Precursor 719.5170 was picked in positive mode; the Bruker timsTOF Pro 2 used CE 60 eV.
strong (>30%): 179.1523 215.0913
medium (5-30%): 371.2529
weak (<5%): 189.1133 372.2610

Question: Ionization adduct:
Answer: [2M+Na]+
Question: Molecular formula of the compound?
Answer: C18H32N6O
Question: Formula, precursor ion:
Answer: C36H64N12NaO2+
Question: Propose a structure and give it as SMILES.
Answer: CCC1CCCCN1CCNC(=O)Nc1ncn(C2CCCCC2)n1
